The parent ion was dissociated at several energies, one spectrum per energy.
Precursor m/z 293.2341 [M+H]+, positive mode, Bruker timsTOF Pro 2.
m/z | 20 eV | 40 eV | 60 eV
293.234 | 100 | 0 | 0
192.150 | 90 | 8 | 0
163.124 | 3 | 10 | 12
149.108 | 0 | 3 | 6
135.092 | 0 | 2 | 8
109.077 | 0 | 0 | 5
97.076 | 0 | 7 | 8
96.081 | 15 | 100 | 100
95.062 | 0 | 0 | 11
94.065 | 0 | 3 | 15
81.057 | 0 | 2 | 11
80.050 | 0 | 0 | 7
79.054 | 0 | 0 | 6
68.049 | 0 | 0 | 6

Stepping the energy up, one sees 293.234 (C16H29N4O+) lose its lead to 96.081 (C6H10N+).
For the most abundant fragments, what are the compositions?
192.150 C11H18N3+; 163.124 C10H15N2+; 96.081 C6H10N+; 95.062 C5H7N2+; 94.065 C6H8N+; 81.057 C5H7N+
What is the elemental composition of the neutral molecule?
C16H28N4O
Which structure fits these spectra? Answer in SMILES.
C1CC(Cc2nccn2C)CCN1CCC(=O)NC(C)C
